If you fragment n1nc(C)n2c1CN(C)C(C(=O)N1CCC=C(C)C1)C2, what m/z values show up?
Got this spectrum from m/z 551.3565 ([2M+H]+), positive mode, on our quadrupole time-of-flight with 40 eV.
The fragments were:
98.097 | 0.03 C6H12N+
151.098 | 0.17 C7H11N4+
276.182 | 1.00 C14H22N5O+
Collision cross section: 250.3
